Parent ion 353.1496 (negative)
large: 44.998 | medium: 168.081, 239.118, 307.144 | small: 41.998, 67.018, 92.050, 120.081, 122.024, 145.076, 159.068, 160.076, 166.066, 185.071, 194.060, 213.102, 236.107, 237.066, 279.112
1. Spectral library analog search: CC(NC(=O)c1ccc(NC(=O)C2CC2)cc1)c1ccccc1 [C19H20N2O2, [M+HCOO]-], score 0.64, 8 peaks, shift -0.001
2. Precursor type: [M+HCOO]-
3. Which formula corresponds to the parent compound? C19H20N2O2
4. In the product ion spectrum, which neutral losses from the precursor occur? CH2O2 (formic acid from the adduct) to 307.144
5. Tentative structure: CCN(C(=O)c1cccc(NC(=O)C2CC2)c1)c1ccccc1
6. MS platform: Orbitrap ID-X
7. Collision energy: 60% (normalized)
